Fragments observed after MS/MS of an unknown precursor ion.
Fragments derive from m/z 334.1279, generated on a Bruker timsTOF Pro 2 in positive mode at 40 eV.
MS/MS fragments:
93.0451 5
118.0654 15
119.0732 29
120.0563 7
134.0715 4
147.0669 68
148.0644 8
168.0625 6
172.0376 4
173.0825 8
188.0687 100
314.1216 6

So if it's [M+H]+, the molecule itself is 334.1279 - 1.0073 = 333.1206 Da.
Elemental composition C16H14F3N5 (+1.5 ppm, RDBE 11), picked from 60 formulas within 10 ppm.
Proposed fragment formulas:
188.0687 C9H9F3N+, loss of C7H6N4
173.0825 C9H9N4+, loss of C7H6F3N
147.0669 C7H7N4+, loss of C9H8F3N
120.0563 C6H6N3+, loss of C10H9F3N2
118.0654 C8H8N+, loss of C8H7F3N4
Possible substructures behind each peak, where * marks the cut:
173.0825 *CCN(CC*)c1nccnc1C#N
Compound: N#Cc1nccnc1N1CCN(c2ccc(C(F)(F)F)cc2)CC1; Formula: C16H14F3N5
